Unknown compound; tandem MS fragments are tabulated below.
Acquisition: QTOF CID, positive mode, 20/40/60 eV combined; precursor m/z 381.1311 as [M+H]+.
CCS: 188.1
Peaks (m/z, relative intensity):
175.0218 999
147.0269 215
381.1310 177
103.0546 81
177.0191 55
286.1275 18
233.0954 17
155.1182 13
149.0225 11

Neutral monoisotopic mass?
380.1228
Ion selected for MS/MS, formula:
C18H25N2O3S2+
Top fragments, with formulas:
175.0218 C10H7OS+, 147.0269 C9H7S+
Propose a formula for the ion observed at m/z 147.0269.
C9H7S+
If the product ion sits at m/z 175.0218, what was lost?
C8H18N2O2S
Neutral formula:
C18H24N2O3S2
double_bond_equivalents:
8
Structural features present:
amide, sulfonamide, benzene ring, piperidine, thiophene
Give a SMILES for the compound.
C1(CCNS(C)(=O)=O)CCCCN1C(=O)c1cc2cc(C)ccc2s1
Proper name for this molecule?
N-{2-[1-(5-methyl-1-benzothiophene-2-carbonyl)piperidin-2-yl]ethyl}methanesulfonamide
